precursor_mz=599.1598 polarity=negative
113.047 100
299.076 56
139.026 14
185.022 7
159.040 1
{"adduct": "[2M-H]-", "neutral_mass": "300.0834", "formula": "C12H11F3N4O2", "smiles": "O=C(Cc1ccc(C(F)(F)F)cc1)NCc1n[nH]c(=O)[nH]1", "instrument": "Bruker timsTOF Pro 2", "collision_energy": "40 eV", "ccs": "224.7"}
